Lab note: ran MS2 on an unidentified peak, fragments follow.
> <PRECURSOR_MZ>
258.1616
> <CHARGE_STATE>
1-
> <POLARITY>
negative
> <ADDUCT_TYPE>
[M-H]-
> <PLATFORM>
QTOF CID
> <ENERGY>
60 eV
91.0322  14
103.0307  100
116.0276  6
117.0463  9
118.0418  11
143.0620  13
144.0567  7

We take [M-H]-, so the intact neutral weighs 258.1616 + 1.0073 = 259.1689 Da.
Within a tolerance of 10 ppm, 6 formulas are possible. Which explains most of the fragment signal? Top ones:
C15H21N3O +1.6 ppm, 100%
C12H22FN3O2 -2.8 ppm, 13%
C13H26NO2P -4.8 ppm, 96%
C14H26ClNO -5.5 ppm, 96%
C8H18FN9 +7.5 ppm, 17%
Most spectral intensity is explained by C15H21N3O; it sits at +1.6 ppm with RDBE 7.
What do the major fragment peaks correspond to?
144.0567 C8H6N3-, loss of C7H14O
143.0620 C9H7N2-, loss of C6H13NO
118.0418 C6H4N3-, loss of C9H16O
117.0463 C7H5N2-, loss of C8H15NO
116.0276 C6H2N3-, loss of C9H18O
103.0307 C6H3N2-, loss of C9H17NO
91.0322 C5H3N2-, loss of C10H17NO
For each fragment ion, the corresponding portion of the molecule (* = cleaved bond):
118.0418 *Nc1ccc(C#N)nc1
116.0276 *Nc1ccc(C#N)nc1
103.0307 *c1ccc(C#N)nc1
91.0322 *Nc1ccc(*)nc1
Best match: COCCC1(CNc2ccc(C#N)nc2)CCCC1 [C15H21N3O]
